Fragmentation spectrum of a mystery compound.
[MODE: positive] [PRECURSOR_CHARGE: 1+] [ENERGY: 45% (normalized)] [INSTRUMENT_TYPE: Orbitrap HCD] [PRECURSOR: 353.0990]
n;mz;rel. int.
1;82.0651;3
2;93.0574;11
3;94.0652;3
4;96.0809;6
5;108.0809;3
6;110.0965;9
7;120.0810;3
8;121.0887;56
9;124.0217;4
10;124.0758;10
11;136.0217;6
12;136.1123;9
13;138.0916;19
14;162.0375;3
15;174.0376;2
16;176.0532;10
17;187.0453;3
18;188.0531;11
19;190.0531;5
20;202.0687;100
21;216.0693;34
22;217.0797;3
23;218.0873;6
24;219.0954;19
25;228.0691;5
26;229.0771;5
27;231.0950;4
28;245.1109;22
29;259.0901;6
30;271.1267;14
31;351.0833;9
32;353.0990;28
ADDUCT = [M+H]+
FORMULA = C16H20N2O3S2
SMILES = O=S1(=O)CC(O)C(N2CCC(c3nc4ccccc4s3)CC2)C1
